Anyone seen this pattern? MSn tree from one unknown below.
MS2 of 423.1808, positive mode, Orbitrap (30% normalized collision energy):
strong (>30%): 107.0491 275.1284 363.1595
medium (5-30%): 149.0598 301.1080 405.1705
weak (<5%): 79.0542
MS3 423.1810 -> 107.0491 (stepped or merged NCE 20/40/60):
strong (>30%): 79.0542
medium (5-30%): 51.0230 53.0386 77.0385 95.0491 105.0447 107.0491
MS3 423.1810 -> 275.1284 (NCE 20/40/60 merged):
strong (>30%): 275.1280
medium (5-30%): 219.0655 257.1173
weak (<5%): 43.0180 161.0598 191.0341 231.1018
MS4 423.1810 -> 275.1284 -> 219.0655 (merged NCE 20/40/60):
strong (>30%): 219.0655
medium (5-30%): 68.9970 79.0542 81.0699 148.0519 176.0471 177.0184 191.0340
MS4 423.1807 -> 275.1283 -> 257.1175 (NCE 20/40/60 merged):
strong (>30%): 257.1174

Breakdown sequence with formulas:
C25H27O6+ -(C9H8O2)-> C16H19O4+ -(C4H8)-> C12H11O4+
C25H27O6+ -(C9H8O2)-> C16H19O4+ -(H2O)-> C16H17O3+
Adduct	[M+H]+
Formula	C25H26O6
Np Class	Shikimates and Phenylpropanoids > Coumarins
Name	3-[(7S,8S)-5-hydroxy-2,2,7,8-tetramethyl-6-oxo-7,8-dihydropyrano[3,2-g]chromen-10-yl]-3-phenylpropanoic acid
Smiles	CC1Oc2c(c(O)c3c(c2C(CC(=O)O)c2ccccc2)OC(C)(C)C=C3)C(=O)C1C
